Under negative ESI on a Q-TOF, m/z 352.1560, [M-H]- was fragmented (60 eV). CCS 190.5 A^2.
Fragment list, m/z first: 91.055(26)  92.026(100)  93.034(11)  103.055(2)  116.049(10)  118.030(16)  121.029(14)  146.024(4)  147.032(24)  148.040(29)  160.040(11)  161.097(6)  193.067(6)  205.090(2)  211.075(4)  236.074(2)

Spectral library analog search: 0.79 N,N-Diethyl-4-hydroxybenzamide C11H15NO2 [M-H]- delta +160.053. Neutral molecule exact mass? 353.1627. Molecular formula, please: C21H23NO4. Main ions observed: 148.040 C8H6NO2-; 92.026 C6H4O-; 91.055 C7H7-. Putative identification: (2R)-2-{[3-(cyclopentyloxy)phenyl]formamido}-3-phenylpropanoic acid. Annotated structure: O=C(NC(Cc1ccccc1)C(=O)O)c1cccc(OC2CCCC2)c1.
